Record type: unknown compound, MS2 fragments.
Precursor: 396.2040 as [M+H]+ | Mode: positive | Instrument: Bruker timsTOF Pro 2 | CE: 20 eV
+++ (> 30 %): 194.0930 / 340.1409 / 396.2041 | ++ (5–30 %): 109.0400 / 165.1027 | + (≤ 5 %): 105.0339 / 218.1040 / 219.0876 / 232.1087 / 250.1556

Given [M+H]+, one obtains M = 396.2040 - 1.0073 = 395.1967 Da.
62 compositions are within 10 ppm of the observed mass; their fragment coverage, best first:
C19H30N3O4P -1.7 ppm, 100%
C20H30ClN3O3 -2.1 ppm, 100%
C21H25N5O3 +2.5 ppm, 100%
Result: C21H25N5O3 (+2.5 ppm, RDBE 12). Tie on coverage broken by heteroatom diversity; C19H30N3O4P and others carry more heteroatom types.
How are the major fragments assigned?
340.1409 C17H18N5O3+, loss of butene (C4H8)
250.1556 C13H20N3O2+, loss of C8H6N2O
194.0930 C9H12N3O2+, loss of C12H14N2O
165.1027 C9H13N2O+, loss of C12H13N3O2
109.0400 C5H5N2O+, loss of C16H21N3O2
Substructures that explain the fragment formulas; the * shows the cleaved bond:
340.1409 *n1nc(C(=O)N2CCOCC2c2noc(-c3ccccc3)n2)cc1C
250.1556 *C1COCCN1C(=O)c1cc(C)n(C(C)(C)C)n1
194.0930 *C1COCCN1C(=O)c1cc(C)n(*)n1
165.1027 *C(=O)c1cc(C)n(C(C)(C)C)n1
Assigned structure Cc1cc(C(=O)N2CCOCC2c2noc(-c3ccccc3)n2)nn1C(C)(C)C; molecular formula C21H25N5O3.
